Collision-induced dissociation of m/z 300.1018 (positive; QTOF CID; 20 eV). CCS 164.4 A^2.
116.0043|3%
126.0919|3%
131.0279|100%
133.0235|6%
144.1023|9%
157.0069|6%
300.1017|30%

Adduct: [M+H]+
Neutral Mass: 299.0940
Candidate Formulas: C12H15ClFN5O (-1.3 ppm), C12H17N3O4S (+1.8 ppm), C12H20ClF2NOS (+7.7 ppm); 43 CHNOPSFCl formulas within 10 ppm
Formula: C12H17N3O4S
Precursor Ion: C12H18N3O4S+
Rdbe: 6
Groups: carboxylic acid; methoxy; urea; thiazole
Smiles: C1CC(NC(=O)Nc2ncc(OC)s2)CCC1C(=O)O
